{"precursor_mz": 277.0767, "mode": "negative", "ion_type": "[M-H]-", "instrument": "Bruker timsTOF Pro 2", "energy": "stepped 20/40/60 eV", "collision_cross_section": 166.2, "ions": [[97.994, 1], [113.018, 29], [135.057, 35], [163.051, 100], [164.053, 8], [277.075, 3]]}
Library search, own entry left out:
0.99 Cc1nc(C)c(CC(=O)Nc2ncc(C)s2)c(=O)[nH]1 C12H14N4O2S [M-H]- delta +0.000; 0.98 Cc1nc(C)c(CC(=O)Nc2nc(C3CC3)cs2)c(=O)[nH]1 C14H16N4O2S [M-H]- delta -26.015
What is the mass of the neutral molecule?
278.0837
What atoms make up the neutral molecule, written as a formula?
C12H14N4O2S
Annotated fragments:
163.051 C8H7N2O2-; 135.057 C7H7N2O-; 113.018 C4H5N2S-
Number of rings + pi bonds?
8
Resolved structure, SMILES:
Cc1csc(NC(=O)Cc2c(C)nc(C)[nH]c2=O)n1
